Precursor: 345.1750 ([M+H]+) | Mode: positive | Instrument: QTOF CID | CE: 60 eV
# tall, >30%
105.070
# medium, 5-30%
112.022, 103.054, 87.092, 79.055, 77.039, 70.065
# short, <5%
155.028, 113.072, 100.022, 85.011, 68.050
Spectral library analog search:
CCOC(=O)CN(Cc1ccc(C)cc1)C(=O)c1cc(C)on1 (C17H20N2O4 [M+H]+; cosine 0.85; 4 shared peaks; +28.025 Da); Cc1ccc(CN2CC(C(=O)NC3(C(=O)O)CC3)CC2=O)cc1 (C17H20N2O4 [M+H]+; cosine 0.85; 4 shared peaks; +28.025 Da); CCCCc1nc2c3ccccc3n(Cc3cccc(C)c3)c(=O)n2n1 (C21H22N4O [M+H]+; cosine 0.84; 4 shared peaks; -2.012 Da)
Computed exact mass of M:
344.1671
Which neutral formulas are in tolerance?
C10H26ClFN8S (+1.0 ppm), C18H30ClO2P (+1.5 ppm), C15H31ClFO3P (-1.8 ppm), C18H24N4OS (+1.9 ppm), C11H29N4O4PS (+8.7 ppm); 49 CHNOPSFCl formulas within 10 ppm
Which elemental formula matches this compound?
C18H24N4OS
Can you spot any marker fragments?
77.039 = phenyl; 70.065 = pyrrolinium (proline/pyrrolidine immonium)
Detected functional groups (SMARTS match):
tertiary amine; urea; benzene ring; pyrrolidine; thiazole
What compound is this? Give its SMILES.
Cc1ncsc1CNC(=O)NC1CCN(C(C)c2ccccc2)C1
